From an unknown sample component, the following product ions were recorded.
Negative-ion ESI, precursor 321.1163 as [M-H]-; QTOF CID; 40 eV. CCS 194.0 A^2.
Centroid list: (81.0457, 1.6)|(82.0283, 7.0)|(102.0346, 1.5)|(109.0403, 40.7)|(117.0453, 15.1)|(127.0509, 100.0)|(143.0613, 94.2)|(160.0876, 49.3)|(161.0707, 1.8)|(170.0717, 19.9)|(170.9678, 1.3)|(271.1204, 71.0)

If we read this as [M-H]-, the neutral should be 321.1163 + 1.0073 = 322.1236 Da.
Q: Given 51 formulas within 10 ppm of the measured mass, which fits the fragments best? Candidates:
C15H16F2N4O2 -1.7 ppm, 100%
C8H13F3N10O +3.1 ppm, 100%
C10H14N10O3 -4.5 ppm, 100%
Both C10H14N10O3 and C15H16F2N4O2 rationalize the MS/MS pattern to the same extent, and the correct formula is C15H16F2N4O2 (-1.7 ppm, RDBE 9).
Sub-formulas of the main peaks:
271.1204 C14H15N4O2-, loss of CF2
160.0876 C9H10N3-, loss of C6H5F2NO2
143.0613 C9H7N2-, loss of C6H8F2N2O2
127.0509 C5H7N2O2-, loss of C10H8F2N2
109.0403 C5H5N2O-, loss of C10H10F2N2O
All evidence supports C15H16F2N4O2 with the connectivity CC(NC(=O)C1CCC(=O)N1)c1nc2ccccc2n1C(F)F.
